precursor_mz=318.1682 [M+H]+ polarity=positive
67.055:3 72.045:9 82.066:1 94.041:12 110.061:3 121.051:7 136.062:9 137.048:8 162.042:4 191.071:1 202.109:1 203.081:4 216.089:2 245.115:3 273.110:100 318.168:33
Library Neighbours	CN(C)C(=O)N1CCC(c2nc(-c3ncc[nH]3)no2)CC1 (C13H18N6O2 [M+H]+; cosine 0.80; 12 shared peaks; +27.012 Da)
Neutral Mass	317.1600
Candidate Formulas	C14H19N7O2 (+2.8 ppm), C10H24FN3O7 (+3.5 ppm), C8H21F2N7O4 (-4.4 ppm); 31 CHNOPSFCl formulas within 10 ppm
Formula	C14H19N7O2
Smiles	CN(C)C(=O)N1CCC(c2nc(-c3nccc(N)n3)no2)CC1
Instrument	Bruker timsTOF Pro 2
Collision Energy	20/40/60 eV combined
Ccs	170.5
